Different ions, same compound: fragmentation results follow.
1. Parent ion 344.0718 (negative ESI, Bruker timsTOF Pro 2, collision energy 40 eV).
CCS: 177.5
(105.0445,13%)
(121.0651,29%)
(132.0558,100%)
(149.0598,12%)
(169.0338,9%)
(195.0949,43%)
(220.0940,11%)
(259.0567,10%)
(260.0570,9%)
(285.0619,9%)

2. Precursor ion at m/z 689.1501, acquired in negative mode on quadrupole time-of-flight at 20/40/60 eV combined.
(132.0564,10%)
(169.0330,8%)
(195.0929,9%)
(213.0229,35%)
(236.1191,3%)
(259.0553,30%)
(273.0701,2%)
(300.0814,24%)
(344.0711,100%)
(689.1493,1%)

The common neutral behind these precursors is 345.0791 from 344.0718 as [M-H]-; 345.0787 from 689.1501 as [2M-H]-.
- Formula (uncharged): C16H15N3O4S
- Give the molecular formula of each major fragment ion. from the [2M-H]- precursor, 344.0711 C16H14N3O4S-, 300.0814 C15H14N3O2S-, 213.0229 C9H9O4S-, 169.0330 C8H9O2S-, 132.0564 C7H6N3-
- Any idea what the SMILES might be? Cc1cc(S(=O)(=O)NCc2ccc(C#N)cn2)cc(C(=O)O)c1C
